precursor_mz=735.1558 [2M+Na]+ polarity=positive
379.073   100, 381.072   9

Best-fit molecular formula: C18H16N2O4S. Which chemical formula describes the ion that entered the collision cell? C36H32N4NaO8S2+. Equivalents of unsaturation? 12. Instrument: Bruker timsTOF Pro 2. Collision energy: 40 eV. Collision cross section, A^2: 255.5.
